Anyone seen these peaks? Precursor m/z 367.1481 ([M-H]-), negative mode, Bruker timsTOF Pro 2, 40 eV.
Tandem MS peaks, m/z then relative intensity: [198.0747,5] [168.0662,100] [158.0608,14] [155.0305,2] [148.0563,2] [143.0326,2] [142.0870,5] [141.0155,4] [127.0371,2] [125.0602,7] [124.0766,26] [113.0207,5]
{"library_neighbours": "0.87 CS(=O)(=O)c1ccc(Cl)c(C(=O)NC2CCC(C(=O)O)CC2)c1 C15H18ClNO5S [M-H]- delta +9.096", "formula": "C18H22F2N2O4", "fragments": "168.0662 C8H10NO3-; 158.0608 C10H8NO-; 125.0602 C7H9O2-; 124.0766 C7H10NO-; 113.0207 C6H3F2-", "smiles": "O=C(O)C1CCC(NC(=O)N2CCOC(c3ccc(F)c(F)c3)C2)CC1", "name": "4-{[2-(3,4-difluorophenyl)morpholine-4-carbonyl]amino}cyclohexane-1-carboxylic acid"}
